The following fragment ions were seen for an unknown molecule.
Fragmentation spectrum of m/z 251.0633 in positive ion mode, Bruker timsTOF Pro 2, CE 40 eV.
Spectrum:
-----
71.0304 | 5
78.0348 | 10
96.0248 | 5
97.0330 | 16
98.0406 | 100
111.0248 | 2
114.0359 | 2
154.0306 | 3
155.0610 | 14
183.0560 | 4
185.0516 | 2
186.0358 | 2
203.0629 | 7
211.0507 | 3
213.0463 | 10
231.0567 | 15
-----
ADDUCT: [M+H]+
FORMULA: C12H8F2N2O2
SMILES: c1(C(=O)Nc2cc(O)cc(F)c2)ccncc1F
